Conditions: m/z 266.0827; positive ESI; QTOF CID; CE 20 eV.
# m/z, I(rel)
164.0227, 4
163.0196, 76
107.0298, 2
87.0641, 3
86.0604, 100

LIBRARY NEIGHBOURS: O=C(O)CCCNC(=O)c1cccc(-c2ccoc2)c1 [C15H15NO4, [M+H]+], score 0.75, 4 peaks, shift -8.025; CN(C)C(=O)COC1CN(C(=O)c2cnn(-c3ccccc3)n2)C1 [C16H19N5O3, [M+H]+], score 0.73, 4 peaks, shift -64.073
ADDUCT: [M+H]+
FORMULA: C13H12FNO4
SMILES: CNC(=O)CCOC(=O)c1cc2cc(F)ccc2o1
